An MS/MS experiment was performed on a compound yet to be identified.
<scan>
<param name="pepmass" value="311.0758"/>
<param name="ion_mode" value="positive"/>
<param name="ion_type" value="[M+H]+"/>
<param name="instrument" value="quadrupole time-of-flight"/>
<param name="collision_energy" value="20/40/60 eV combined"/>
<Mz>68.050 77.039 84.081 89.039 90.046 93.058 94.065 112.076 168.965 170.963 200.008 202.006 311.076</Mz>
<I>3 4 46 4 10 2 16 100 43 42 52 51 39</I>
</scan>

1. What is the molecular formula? C14H19BrN2O
2. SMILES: CN(Cc1ccccc1Br)C(=O)C1CCNCC1
